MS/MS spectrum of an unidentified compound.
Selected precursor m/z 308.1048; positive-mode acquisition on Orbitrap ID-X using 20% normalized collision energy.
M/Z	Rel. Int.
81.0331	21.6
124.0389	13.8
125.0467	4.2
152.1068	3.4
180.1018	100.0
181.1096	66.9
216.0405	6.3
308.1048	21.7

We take [M+H]+, so the intact neutral weighs 308.1048 - 1.0073 = 307.0975 Da.
Of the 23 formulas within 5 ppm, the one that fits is C16H18ClNO3 (0.0 ppm, RDBE 8).
Diagnostic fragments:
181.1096 C10H15NO2+, loss of C6H4ClO
180.1018 C10H14NO2+, loss of C6H5ClO
152.1068 C9H14NO+, loss of C7H5ClO2
125.0467 C6H7NO2+, loss of C10H12ClO
124.0389 C6H6NO2+, loss of C10H13ClO
81.0331 C5H5O+, loss of C11H14ClNO2
Fragment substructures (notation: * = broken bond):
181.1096 *Cc1ccc(C(=O)NC(C)CC)o1
180.1018 *Cc1ccc(C(=O)NC(C)CC)o1
125.0467 *Cc1ccc(C(=O)N*)o1
124.0389 *Cc1ccc(C(=O)N*)o1
Correct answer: c1cc(Cl)ccc1OCc1ccc(C(=O)NC(C)CC)o1 with formula C16H18ClNO3
